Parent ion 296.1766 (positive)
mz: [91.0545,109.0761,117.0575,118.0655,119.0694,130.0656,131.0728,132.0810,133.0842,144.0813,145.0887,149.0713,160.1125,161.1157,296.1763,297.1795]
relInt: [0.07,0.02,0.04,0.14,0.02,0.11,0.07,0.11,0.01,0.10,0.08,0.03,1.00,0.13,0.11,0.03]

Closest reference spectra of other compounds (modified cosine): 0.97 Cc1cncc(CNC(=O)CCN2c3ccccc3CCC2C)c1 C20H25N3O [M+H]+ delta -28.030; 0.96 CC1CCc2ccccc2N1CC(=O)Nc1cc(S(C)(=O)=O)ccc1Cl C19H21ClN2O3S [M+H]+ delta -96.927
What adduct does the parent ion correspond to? [M+H]+
Best-fit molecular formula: C18H21N3O
Are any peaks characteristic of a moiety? 91.0545 = benzyl/tropylium
Compound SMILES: n1ccccc1CNC(=O)CN1CCCCc2ccccc21
Known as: N-[(pyridin-2-yl)methyl]-2-(2,3,4,5-tetrahydro-1H-1-benzazepin-1-yl)acetamide
MS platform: Bruker timsTOF Pro 2
Energy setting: stepped 20/40/60 eV
Collision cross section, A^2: 171.4
